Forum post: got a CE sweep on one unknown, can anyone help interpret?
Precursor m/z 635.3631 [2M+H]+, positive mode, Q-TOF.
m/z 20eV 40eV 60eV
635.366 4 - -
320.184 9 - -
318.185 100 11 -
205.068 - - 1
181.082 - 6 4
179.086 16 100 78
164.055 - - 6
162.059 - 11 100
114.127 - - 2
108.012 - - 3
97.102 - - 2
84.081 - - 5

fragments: 162.059 C6H12NO2S+
formula: C14H27N3O3S
name: 1-cycloheptyl-3-(1-methanesulfonylpiperidin-3-yl)urea
smiles: CS(=O)(=O)N1CCCC(NC(=O)NC2CCCCCC2)C1
